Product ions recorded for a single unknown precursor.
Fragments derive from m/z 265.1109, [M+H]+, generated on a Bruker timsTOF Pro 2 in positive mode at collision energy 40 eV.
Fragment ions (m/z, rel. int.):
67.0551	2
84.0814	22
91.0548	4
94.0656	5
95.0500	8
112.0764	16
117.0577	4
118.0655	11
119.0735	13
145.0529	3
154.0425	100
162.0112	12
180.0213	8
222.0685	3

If [M+H]+ is correct, the neutral compound is 265.1109 - 1.0073 = 264.1036 Da.
formula_candidates=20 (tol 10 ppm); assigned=C14H17ClN2O; error=+2.6 ppm; rdbe=7
Fragment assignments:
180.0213 C9H7ClNO+, loss of C5H11N
162.0112 C9H5ClN+, loss of C5H13NO
154.0425 C8H9ClN+, loss of C6H9NO
119.0735 C8H9N+, loss of C6H9ClNO
118.0655 C8H8N+, loss of C6H10ClNO
112.0764 C6H10NO+, loss of C8H8ClN
95.0500 C6H7O+, loss of C8H11ClN2
94.0656 C6H8N+, loss of C8H10ClNO
84.0814 C5H10N+, loss of C9H8ClNO
Here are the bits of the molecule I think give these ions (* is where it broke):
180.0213 *C(=O)N1CCc2c(Cl)cccc21
154.0425 *N1CCc2c(Cl)cccc21
119.0735 *c1cccc2c1CCN2*
118.0655 *c1cccc2c1CCN2*
Match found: C14H17ClN2O / C(=O)(C1CCCC1N)N1CCc2c(Cl)cccc21
